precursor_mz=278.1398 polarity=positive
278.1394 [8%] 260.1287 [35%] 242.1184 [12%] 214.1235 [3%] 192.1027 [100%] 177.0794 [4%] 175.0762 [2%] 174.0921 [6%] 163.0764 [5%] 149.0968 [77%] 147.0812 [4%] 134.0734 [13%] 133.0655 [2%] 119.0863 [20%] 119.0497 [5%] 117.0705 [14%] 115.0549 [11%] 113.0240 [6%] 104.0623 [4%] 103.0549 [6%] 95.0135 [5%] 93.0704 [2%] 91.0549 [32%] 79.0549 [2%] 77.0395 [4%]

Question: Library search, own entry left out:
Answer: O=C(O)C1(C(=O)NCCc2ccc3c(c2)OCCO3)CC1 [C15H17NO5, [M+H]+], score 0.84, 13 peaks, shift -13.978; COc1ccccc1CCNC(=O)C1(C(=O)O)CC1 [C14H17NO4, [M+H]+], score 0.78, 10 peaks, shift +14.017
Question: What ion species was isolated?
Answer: [M+H]+
Question: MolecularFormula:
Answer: C15H19NO4
Question: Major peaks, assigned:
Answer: 260.1287 C15H18NO3+; 242.1184 C15H16NO2+; 192.1027 C11H14NO2+; 149.0968 C10H13O+; 134.0734 C9H10O+; 119.0863 C9H11+; 117.0705 C9H9+; 91.0549 C7H7+
Question: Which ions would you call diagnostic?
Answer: 91.0549 = benzyl/tropylium
Question: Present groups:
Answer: carboxylic acid; amide; methoxy; benzene ring
Question: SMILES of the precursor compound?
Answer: COc1cc(CCNC(=O)C2(C(=O)O)CC2)ccc1C
Question: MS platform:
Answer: Bruker timsTOF Pro 2
Question: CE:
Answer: 20/40/60 eV combined
